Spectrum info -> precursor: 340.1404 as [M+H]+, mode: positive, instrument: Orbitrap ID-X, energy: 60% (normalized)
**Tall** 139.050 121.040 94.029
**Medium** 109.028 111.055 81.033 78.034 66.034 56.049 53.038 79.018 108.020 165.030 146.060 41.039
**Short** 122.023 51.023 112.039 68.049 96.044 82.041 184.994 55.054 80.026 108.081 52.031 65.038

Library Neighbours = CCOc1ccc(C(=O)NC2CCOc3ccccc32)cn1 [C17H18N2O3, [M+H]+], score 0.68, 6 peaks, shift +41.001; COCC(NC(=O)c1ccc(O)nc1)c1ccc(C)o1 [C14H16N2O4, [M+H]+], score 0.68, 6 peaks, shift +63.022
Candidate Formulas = C17H17N5O3 (0.0 ppm), C15H19F2N5S (+0.6 ppm), C14H26FNO3S2 (-2.0 ppm), C12H18ClN9O (+2.5 ppm), C14H24ClF2N3S (-4.8 ppm); 24 CHNOPSFCl formulas within 5 ppm
Formula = C17H17N5O3
Fragments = 139.050 C6H7N2O2+, 121.040 C6H5N2O+, 111.055 C5H7N2O+, 109.028 C6H5O2+, 94.029 C5H4NO+, 81.033 C5H5O+, 78.034 C5H4N+, 66.034 C4H4N+
Rdbe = 12
Groups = amide, urea, benzene ring, furan, pyrazole
Smiles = o1c(Cn2cccn2)ccc1C(=O)NNC(=O)Nc1ccc(C)cc1
